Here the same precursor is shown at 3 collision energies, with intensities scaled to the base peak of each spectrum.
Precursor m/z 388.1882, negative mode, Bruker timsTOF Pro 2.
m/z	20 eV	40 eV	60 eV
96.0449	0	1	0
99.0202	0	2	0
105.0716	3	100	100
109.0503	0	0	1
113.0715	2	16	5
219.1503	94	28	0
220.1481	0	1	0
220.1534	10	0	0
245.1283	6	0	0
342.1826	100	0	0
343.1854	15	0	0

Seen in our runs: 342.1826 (C19H24N3O3-) tops the low-energy scan, 105.0716 (C8H9-) tops the high-energy scan.
1. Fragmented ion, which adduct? [M+HCOO]-
2. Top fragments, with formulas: 342.1826 C19H24N3O3-; 219.1503 C13H19N2O-; 113.0715 C5H9N2O-; 105.0716 C8H9-
3. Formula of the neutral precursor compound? C19H25N3O3
4. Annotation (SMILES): Cc1ccccc1CC(C)(C)NC(=O)CNC(=O)NCc1ccco1
5. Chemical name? 2-({[(furan-2-yl)methyl]carbamoyl}amino)-N-[2-methyl-1-(2-methylphenyl)propan-2-yl]acetamide
